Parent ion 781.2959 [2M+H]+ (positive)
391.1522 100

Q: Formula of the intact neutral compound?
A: C20H18N6O3
Q: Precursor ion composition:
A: C40H37N12O6+
Q: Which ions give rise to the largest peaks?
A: 391.1522 C20H19N6O3+
Q: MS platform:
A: Bruker timsTOF Pro 2
Q: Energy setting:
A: 20 eV
Q: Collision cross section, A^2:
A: 252.1
